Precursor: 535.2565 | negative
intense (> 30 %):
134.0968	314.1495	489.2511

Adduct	[M+HCOO]-
Formula	C28H34N4O4
Precursor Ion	C29H35N4O6-
Neutral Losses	CH2O2 (formic acid from the adduct) to 489.2511
Smiles	CC(C)c1ccc(NC(=O)CN2C(=O)C3CCCCN3c3ccc(C(=O)N4CCOCC4)cc32)cc1
Instrument	Orbitrap ID-X, MSn scans merged into one pseudo-MS2
Collision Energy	NCE 15/20/40/60 merged
